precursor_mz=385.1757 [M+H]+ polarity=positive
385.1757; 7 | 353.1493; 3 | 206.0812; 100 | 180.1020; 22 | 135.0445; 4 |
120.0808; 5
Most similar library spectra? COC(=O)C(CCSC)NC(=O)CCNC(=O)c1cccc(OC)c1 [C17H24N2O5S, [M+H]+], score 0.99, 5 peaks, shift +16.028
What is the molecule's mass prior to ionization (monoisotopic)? 384.1685
What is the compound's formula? C21H24N2O5
Parent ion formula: C21H25N2O5+
Write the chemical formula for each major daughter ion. 353.1493 C20H21N2O4+, 206.0812 C11H12NO3+, 180.1020 C10H14NO2+, 135.0445 C8H7O2+, 120.0808 C8H10N+
Which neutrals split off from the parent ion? CH4O (methanol) to 353.1493
IHD? 11
Identify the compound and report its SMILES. COC(=O)C(Cc1ccccc1)NC(=O)CCNC(=O)c1cccc(OC)c1
MS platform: Orbitrap ID-X
Which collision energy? NCE 15%
